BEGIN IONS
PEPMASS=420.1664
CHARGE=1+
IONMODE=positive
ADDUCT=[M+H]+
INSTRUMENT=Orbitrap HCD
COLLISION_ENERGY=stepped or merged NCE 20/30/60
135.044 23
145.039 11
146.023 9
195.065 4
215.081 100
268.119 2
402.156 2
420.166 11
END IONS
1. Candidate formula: C22H21N5O4
2. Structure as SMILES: COc1ccc(-c2nc(CNC(=O)c3ccc(-c4noc(C(C)C)n4)cc3)no2)cc1
3. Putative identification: N-{[5-(4-METHOXYPHENYL)-1,2,4-OXADIAZOL-3-YL]METHYL}-4-[5-(PROPAN-2-YL)-1,2,4-OXADIAZOL-3-YL]BENZAMIDE
